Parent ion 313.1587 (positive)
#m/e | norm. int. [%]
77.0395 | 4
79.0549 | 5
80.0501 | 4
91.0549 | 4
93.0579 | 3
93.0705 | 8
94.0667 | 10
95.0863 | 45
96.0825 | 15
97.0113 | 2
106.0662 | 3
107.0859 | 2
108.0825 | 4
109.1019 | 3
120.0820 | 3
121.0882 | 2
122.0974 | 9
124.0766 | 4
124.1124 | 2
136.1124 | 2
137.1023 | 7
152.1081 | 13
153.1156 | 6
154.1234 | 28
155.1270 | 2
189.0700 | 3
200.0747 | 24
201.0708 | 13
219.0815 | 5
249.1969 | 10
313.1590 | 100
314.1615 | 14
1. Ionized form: [M+H]+
2. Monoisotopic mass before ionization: 312.1508
3. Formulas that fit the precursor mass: C15H21F5O (+0.5 ppm), C15H24N2O3S (+2.1 ppm), C10H19F3N6O2 (-2.4 ppm), C11H23F2N4O2P (-4.0 ppm), C15H24F4S (-6.6 ppm); 35 CHNOPSFCl formulas within 10 ppm
4. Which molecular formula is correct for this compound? C15H24N2O3S
5. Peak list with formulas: 200.0747 C9H14NO2S+; 154.1234 C9H16NO+; 152.1081 C9H14NO+; 96.0825 C6H10N+; 95.0863 C7H11+
6. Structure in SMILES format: CC(C)(CC#N)CS(=O)(=O)N1CC2(CCC2)C2COCC21
7. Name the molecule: 4-({hexahydrospiro[cyclobutane-1,3'-furo[3,4-b]pyrrol]-1'-yl}sulfonyl)-3,3-dimethylbutanenitrile
8. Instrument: Bruker timsTOF Pro 2
9. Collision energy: stepped 20/40/60 eV
10. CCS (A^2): 165.9
